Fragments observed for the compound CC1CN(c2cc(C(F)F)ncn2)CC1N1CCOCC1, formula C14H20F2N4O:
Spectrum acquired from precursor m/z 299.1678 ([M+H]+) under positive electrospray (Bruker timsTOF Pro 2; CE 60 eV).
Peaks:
Big peaks, 30-100%: 129.0266 158.0531 100.0762 170.0529 109.0202 196.0687 146.0532 172.0686. Mid-size peaks, 5-30%: 150.0475 112.0760 111.0360 84.0251 138.0467 82.0663 212.0997 84.0813 131.0421 145.0577 164.0626 169.0575.
